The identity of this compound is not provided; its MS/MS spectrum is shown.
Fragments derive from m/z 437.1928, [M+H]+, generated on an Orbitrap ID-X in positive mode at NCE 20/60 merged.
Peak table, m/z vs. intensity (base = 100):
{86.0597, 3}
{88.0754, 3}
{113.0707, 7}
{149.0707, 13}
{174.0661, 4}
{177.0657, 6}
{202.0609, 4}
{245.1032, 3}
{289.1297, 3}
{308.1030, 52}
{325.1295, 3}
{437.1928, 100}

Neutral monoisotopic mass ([M+H]+): 437.1928 - 1.0073 = 436.1855 Da
93 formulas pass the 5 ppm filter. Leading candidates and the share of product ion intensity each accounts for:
C22H24N6O4 -0.9 ppm, 100%
C17H25ClN10O2 +1.1 ppm, 100%
C16H25N10O3P +1.5 ppm, 100%
Tie-break: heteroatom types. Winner C22H24N6O4 (-0.9 ppm, RDBE 14); runner-up C17H25ClN10O2 needs more element kinds.
Annotated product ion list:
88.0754 C4H10NO+, loss of C18H15N5O3
86.0597 C4H8NO+, loss of C18H17N5O3
Substructure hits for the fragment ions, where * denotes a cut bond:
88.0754 *N1CCOCC1
86.0597 *N1CCOCC1
Verdict: COC(=O)c1ccc(Nc2nc(Nc3cccc(OC)c3)nc(N3CCOCC3)n2)cc1 (formula C22H24N6O4).
